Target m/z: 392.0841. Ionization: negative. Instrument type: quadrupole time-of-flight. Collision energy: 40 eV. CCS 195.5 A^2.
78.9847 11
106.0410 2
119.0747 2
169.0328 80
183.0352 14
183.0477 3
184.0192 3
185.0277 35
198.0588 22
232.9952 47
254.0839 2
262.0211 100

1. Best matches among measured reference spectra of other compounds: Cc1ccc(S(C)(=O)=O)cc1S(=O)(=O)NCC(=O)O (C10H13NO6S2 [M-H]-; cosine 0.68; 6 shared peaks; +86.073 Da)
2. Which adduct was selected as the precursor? [M+HCOO]-
3. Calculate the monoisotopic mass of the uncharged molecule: 347.0861
4. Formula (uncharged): C14H21NO5S2
5. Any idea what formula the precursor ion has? C15H22NO7S2-
6. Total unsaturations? 5
7. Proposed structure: C1(O)(CN(C)S(=O)(=O)c2cc(S(C)(=O)=O)ccc2C)CCC1
